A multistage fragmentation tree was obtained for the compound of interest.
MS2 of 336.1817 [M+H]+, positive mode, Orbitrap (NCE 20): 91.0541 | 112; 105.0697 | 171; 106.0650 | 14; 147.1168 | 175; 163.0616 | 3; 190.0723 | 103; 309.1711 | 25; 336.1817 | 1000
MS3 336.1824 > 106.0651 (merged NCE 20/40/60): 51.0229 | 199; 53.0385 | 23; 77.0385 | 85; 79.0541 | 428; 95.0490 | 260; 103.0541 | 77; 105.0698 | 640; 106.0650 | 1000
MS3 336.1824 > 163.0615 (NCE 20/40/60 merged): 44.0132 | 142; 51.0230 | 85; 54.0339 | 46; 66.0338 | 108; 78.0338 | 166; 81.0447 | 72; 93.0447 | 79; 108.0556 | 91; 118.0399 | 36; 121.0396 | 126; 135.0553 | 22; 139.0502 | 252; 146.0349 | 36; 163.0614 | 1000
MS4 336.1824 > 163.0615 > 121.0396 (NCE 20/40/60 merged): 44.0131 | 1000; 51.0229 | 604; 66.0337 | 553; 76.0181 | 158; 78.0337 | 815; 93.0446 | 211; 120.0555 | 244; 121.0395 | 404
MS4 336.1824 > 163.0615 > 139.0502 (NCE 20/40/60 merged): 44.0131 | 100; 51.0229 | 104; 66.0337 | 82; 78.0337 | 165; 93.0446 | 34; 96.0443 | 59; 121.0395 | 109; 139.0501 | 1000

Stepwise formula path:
C19H22N5O+ -(C12H14N4O)-> C7H8N+
Formula	C19H21N5O
Smiles	CC(C)(C)C(NC(=O)c1ccnc(-n2cncn2)c1)c1ccccc1
